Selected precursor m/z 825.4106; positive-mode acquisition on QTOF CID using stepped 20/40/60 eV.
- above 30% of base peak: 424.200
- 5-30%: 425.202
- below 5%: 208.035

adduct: [2M+Na]+
formula: C25H27N3O2
